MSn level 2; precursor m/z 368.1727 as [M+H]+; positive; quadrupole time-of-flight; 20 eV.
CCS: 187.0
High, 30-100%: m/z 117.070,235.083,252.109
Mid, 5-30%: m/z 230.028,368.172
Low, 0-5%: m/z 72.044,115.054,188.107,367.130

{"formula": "C19H21N5O3", "groups": "amide, benzene ring, imidazole, pyrimidine", "smiles": "Cn1c(=O)c2c(ncn2CCC(=O)NC2CCc3ccccc32)n(C)c1=O"}
